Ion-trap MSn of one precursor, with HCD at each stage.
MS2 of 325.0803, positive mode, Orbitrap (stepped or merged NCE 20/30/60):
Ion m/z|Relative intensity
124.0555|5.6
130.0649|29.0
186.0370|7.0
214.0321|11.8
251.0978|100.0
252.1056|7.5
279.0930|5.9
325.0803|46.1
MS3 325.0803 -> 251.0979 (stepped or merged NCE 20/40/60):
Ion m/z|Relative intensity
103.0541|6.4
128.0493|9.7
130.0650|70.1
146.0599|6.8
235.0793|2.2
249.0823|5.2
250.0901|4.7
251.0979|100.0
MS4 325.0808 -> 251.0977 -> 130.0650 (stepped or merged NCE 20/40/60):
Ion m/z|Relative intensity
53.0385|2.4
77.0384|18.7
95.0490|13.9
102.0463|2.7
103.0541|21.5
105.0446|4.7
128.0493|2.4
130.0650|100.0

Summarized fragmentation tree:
C18H14FN2OS+ -(C2H2OS)-> C16H12FN2+ -(C7H4FN)-> C9H8N+
{"adduct": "[M+H]+", "formula": "C18H13FN2OS", "smiles": "O=C1CSC(c2ccc3ccccc3n2)N1c1ccc(F)cc1"}
